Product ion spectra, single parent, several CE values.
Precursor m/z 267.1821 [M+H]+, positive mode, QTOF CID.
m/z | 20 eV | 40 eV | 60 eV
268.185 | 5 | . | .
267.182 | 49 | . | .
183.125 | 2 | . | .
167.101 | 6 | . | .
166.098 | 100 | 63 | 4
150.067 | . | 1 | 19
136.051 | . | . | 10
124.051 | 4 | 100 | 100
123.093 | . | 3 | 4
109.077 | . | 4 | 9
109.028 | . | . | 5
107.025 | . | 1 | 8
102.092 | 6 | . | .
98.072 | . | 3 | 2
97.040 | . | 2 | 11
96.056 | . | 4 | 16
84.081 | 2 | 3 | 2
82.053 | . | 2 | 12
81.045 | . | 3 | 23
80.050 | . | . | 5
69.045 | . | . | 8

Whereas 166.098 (C8H12N3O+) is the most intense fragment under gentle conditions, 124.051 (C5H6N3O+) prevails under harsh ones.
FRAGMENTS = 166.098 C8H12N3O+, 150.067 C7H8N3O+, 124.051 C5H6N3O+, 97.040 C4H5N2O+, 96.056 C4H6N3+, 82.053 C4H6N2+, 81.045 C4H5N2+
FORMULA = C13H22N4O2
SMILES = CC(C)c1nn(C)cc1NC(=O)NC1(CO)CCC1
